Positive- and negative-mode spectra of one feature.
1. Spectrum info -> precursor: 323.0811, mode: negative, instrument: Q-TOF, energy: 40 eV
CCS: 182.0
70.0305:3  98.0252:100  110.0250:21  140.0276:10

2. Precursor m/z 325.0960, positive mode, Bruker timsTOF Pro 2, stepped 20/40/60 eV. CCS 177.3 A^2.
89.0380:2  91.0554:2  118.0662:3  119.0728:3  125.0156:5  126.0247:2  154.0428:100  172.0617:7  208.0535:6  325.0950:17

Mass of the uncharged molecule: 324.0884 from 323.0811 as [M-H]-, 324.0887 from 325.0960 as [M+H]+.
FORMULA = C15H17ClN2O4
FRAGMENTS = from the [M+H]+ precursor, 208.0535 C11H11ClNO+, 172.0617 C7H10NO4+, 154.0428 C8H9ClN+, 125.0156 C7H6Cl+
SMILES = Cc1ccc(Cl)cc1N1CC(C(=O)NCCC(=O)O)CC1=O
